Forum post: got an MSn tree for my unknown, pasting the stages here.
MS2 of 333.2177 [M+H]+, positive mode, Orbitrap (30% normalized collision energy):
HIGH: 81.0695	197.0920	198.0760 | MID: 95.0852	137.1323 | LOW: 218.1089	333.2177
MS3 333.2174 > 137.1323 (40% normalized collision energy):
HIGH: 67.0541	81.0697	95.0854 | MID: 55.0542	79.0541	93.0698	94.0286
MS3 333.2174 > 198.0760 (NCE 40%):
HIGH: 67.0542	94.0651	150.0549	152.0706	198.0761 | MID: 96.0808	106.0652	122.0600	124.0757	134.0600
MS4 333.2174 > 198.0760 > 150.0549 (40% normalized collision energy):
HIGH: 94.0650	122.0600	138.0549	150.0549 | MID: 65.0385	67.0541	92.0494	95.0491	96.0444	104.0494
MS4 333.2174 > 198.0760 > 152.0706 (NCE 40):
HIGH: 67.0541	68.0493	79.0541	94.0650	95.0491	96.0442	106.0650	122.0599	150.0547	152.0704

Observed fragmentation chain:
C19H29N2O3+ -(C9H12N2O3)-> C10H17+
Identify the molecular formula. C19H28N2O3. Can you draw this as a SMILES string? C1COCCC1c1nc(C(=O)NC2CCC3CCCCC3C2)co1.
